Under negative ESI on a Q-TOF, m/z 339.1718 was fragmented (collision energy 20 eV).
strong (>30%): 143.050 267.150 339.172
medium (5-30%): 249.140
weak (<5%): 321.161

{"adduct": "[M-H]-", "formula": "C20H24N2O3", "fragments": "267.150 C17H19N2O-, 143.050 C10H7O-", "groups": "amide; benzene ring", "smiles": "CC(Oc1cccc2ccccc12)C(=O)NC1CCCC(C(N)=O)C1"}
